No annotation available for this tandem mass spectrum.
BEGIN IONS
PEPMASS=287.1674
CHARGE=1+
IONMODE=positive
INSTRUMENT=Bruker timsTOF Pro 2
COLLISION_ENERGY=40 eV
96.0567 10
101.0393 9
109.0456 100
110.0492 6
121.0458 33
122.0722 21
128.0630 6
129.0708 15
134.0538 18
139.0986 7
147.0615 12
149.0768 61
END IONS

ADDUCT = [M+H]+
FORMULA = C16H19FN4
SMILES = Fc1ccccc1C1(CNC2CCc3ncnn3C2)CC1
